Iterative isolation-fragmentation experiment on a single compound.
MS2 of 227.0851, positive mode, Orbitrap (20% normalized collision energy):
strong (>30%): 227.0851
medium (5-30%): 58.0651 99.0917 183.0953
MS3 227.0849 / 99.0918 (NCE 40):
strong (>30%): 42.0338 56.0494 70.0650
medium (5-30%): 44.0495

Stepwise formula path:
C10H15N2O2S+, minus C5H4O2S gives C5H11N2+
adduct	[M+H]+
formula	C10H14N2O2S
smiles	CN1CCN(c2ccc(C(=O)O)s2)CC1
